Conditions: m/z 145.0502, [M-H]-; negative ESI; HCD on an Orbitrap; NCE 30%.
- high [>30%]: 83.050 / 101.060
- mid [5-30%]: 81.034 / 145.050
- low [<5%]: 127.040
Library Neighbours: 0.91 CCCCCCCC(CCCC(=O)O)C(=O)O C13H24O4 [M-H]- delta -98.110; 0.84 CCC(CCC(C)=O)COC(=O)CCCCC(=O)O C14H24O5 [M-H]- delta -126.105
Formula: C6H10O4
Fragments: 101.060 C5H9O2-; 83.050 C5H7O-; 81.034 C5H5O-
Class: Fatty acids and conjugates
Np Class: Fatty acids; Fatty Acids and Conjugates
Smiles: O=C(O)CCCCC(=O)O
Name: adipic acid
Reported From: Homo sapiens, Arabidopsis thaliana
